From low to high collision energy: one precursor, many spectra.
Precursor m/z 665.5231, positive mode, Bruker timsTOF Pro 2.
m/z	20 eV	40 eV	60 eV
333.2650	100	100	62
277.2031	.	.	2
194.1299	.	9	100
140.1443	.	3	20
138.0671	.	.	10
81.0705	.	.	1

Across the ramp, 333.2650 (C19H33N4O+) is the base peak at the low end and 194.1299 (C10H16N3O+) at the high end.
Adduct	[2M+H]+
Fragments	333.2650 C19H33N4O+; 194.1299 C10H16N3O+; 140.1443 C9H18N+; 138.0671 C6H8N3O+
Formula	C19H32N4O
Smiles	c1(CC)c(NC(=O)N2CCC(C)C3(CCC3)C2)cnn1CC(C)C
